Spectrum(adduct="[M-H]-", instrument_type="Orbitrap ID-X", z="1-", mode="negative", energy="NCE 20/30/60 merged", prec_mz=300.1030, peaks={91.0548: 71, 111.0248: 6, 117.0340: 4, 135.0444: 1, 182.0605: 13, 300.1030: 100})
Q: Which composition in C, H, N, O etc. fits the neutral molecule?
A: C20H15NO2
Q: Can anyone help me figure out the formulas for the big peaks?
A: 182.0605 C12H8NO-; 117.0340 C8H5O-; 91.0548 C7H7-
Q: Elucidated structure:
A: O=C(Cc1ccccc1)Nc1ccc2c(c1)oc1ccccc12
